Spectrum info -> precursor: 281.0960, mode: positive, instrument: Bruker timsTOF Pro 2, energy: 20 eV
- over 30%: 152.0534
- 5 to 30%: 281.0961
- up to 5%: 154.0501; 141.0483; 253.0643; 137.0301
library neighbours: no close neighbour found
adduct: [M+H]+
candidate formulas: C7H15F3N2O6 (+1.8 ppm), C13H16N2O3S (+2.0 ppm), C10H17FN2O4S (-2.1 ppm), C12H21ClO3S (-4.5 ppm), C15H14F2O3 (-8.5 ppm); 34 CHNOPSFCl formulas within 10 ppm
formula: C13H16N2O3S
name: 2-{[1-(4-methyl-1,3-thiazol-2-yl)cyclobutyl]carbamoyl}cyclopropane-1-carboxylic acid
smiles: Cc1csc(C2(NC(=O)C3CC3C(=O)O)CCC2)n1
